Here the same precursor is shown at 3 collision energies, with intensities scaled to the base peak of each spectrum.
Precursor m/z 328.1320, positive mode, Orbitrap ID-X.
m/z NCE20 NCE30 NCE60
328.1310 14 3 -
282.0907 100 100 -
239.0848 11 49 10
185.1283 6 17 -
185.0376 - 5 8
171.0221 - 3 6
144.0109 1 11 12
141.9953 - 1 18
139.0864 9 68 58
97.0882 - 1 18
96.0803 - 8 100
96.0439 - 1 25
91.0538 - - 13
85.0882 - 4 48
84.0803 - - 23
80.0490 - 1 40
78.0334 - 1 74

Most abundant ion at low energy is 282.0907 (C12H16N3O3S+); at high energy it is 96.0803 (C6H10N+).
Precursor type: [M+H]+. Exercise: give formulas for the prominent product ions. 282.0907 C12H16N3O3S+, 239.0848 C11H15N2O2S+, 185.1283 C9H17N2O2+, 144.0109 C5H6NO2S+, 141.9953 C5H4NO2S+, 139.0864 C7H11N2O+, 97.0882 C6H11N+, 96.0803 C6H10N+. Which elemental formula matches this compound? C14H21N3O4S. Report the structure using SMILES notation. CCOC(=O)NCC1CCN(S(=O)(=O)c2cccnc2)CC1.
